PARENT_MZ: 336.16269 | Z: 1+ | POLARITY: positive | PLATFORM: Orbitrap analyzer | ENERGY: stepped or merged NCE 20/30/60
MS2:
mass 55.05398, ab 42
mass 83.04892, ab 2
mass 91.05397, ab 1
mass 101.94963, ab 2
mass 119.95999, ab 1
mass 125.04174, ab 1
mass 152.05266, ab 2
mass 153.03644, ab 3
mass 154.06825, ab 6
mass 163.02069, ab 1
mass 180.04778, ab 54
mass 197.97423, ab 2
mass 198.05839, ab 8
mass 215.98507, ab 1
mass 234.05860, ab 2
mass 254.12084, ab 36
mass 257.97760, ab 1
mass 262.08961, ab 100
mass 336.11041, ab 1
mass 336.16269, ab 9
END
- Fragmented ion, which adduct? [M+H]+
- Assign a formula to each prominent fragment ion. 262.08961 C14H16NO2S+, 180.04778 C9H10NOS+, 55.05398 C4H7+
- Candidate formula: C18H25NO3S
- Identify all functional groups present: ester; amide; thiophene
- Annotated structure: CCCCOC(=O)c1c(NC(=O)C2CCC2)sc2c1CCCC2
